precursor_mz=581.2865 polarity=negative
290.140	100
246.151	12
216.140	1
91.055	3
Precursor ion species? [2M-H]-
Elemental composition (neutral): C16H21NO4
Fragment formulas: 290.140 C16H20NO4-, 246.151 C15H20NO2-
Elucidated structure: O=C(Cc1ccc(C(=O)O)cc1)NCCC1CCCOC1
Name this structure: 4-({[2-(oxan-3-yl)ethyl]carbamoyl}methyl)benzoic acid
Which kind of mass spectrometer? Bruker timsTOF Pro 2
Which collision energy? 40 eV
Collision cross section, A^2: 242.9
